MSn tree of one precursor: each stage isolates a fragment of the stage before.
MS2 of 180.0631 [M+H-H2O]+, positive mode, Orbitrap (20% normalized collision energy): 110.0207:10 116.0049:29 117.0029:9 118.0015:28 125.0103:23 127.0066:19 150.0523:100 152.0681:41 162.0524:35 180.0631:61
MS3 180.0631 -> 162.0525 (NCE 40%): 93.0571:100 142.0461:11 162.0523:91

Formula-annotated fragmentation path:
C7H9F3NO+ -(H2O)-> C7H7F3N+
Proposed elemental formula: C7H10F3NO2. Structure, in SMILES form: O=C(O)C1CCN(CC(F)(F)F)C1.
